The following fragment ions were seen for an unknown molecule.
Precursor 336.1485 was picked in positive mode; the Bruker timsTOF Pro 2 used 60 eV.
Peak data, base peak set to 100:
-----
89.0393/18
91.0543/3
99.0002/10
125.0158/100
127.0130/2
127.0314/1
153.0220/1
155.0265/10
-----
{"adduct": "[M+H]+", "formula": "C17H22ClN3O2", "smiles": "COc1cc(Cl)ccc1CN1CCCC1c1noc(C(C)C)n1", "name": "3-{1-[(4-chloro-2-methoxyphenyl)methyl]pyrrolidin-2-yl}-5-(propan-2-yl)-1,2,4-oxadiazole"}
